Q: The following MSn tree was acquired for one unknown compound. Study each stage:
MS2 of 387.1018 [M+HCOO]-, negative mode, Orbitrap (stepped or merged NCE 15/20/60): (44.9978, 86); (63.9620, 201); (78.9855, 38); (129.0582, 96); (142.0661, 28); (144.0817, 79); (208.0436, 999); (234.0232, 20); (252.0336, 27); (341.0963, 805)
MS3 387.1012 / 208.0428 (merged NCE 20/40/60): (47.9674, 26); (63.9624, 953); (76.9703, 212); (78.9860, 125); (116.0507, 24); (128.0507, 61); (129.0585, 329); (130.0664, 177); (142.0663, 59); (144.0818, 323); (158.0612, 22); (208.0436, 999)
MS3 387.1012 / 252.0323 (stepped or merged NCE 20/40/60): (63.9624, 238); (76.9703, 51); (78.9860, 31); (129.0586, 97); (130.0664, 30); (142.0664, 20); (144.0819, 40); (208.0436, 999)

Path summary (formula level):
C19H19N2O5S-, minus C9H9NO3 gives C10H10NO2S-
1. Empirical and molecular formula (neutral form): C18H18N2O3S
2. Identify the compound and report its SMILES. Cc1ccc(NC(=O)CS(=O)(=O)c2cn(C)c3ccccc23)cc1
